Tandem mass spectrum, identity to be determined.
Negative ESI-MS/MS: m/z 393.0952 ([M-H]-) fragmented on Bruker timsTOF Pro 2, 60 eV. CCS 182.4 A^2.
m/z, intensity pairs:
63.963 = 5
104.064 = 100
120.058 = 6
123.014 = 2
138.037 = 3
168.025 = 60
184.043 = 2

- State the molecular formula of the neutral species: C18H22N2O4S2
- SMILES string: Cc1ccc(S(=O)(=O)N2CCN(Cc3csc(C(=O)O)c3)CC2)cc1C
- Name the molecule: 4-{[4-(3,4-dimethylbenzenesulfonyl)piperazin-1-yl]methyl}thiophene-2-carboxylic acid
